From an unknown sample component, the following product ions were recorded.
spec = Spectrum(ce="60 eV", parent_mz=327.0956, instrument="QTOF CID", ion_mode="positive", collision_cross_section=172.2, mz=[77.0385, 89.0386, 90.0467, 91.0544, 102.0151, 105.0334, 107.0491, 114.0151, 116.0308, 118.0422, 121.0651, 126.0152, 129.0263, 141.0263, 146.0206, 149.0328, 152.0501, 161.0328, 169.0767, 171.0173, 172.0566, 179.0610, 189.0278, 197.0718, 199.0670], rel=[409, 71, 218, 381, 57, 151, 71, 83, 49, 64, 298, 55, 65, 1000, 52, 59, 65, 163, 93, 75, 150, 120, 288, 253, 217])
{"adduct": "[M+H]+", "formula": "C15H13F3N2O3", "smiles": "COC(C(=O)Nc1cc(C(F)(F)F)c[nH]c1=O)c1ccccc1"}
